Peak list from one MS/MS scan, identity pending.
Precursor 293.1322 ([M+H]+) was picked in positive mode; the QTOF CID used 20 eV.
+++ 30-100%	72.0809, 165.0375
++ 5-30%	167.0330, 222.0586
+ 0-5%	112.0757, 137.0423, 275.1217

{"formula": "C15H20N2O2S", "smiles": "CSc1ccc(C)c(C(=O)NCC(=O)N2CCCC2)c1"}
